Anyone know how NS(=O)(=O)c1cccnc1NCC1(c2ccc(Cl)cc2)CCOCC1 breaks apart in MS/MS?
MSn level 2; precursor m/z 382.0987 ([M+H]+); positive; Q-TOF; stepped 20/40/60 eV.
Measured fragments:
Mass = 93.0451,125.0158,127.0547,128.0624,129.0698,157.0073,163.0318,165.0473,174.0338,191.0630,382.0992
Abund = 10,89,8,12,9,9,28,11,29,19,100
assignment = C5H5N2+,C7H6Cl+,C10H7+,C10H8+,C10H9+,C5H5N2O2S+,-,C10H10Cl+,-,-,C17H21ClN3O3S+
